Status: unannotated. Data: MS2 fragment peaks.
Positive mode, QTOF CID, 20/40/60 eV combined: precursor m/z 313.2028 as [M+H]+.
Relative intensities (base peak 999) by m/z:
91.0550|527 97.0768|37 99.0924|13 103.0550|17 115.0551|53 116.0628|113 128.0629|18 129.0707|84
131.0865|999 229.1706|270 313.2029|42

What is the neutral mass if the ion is [M+H]+? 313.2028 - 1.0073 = 312.1955 Da.
How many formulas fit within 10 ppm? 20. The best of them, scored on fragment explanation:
C18H24N4O +1.6 ppm, 87%
C15H25FN4O2 -2.0 ppm, 81%
C11H21FN10 +6.6 ppm, 87%
Equally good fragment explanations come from C18H24N4O and C11H21FN10. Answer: C18H24N4O, with +1.6 ppm error and RDBE 9.
Given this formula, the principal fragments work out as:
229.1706 C15H21N2+, loss of C3H4N2O
131.0865 C10H11+, loss of C8H14N4O
129.0707 C10H9+, loss of C8H16N4O
116.0628 C9H8+, loss of C9H17N4O
115.0551 C9H7+, loss of C9H18N4O
97.0768 C5H9N2+, loss of C13H16N2O
91.0550 C7H7+, loss of C11H18N4O; benzyl/tropylium
The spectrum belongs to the C18H24N4O compound CC(=Cc1ccccc1)CN1CCN(C)C(c2nc(C)no2)C1.
